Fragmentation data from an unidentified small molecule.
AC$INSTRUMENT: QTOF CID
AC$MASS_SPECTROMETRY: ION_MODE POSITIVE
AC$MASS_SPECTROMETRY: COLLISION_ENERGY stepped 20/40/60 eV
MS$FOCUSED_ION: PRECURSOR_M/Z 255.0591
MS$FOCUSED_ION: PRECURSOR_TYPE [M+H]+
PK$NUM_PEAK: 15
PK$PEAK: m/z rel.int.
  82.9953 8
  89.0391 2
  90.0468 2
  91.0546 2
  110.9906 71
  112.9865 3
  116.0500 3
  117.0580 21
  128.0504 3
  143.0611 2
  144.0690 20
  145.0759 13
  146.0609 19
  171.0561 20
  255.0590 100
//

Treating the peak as [M+H]+ leaves a neutral of 255.0591 - 1.0073 = 254.0518 Da.
Searched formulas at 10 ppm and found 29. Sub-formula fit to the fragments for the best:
C6H12ClFN6S +0.6 ppm, 54%
C14H10N2OS +1.7 ppm, 92%
C11H11FN2O2S -2.8 ppm, 93%
Candidate C14H10N2OS preferred (+1.7 ppm, RDBE 11); candidates such as C11H11FN2O2S achieve the same coverage only with more heteroatom kinds.
Subformula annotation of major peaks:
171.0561 C10H7N2O+, loss of C4H4S
145.0759 C9H9N2+, loss of C5H2OS
144.0690 C9H8N2+, loss of C5H3OS
110.9906 C5H3OS+, loss of C9H8N2
82.9953 C4H3S+, loss of C10H8N2O
Rough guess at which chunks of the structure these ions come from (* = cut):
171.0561 *C(=O)Nc1cccc2ncccc12
145.0759 *Nc1cccc2ncccc12
144.0690 *Nc1cccc2ncccc12
110.9906 *C(=O)c1cccs1
We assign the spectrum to N-(quinolin-5-yl)thiophene-2-carboxamide, formula C14H10N2OS, SMILES c1cnc2cccc(NC(=O)c3cccs3)c2c1.
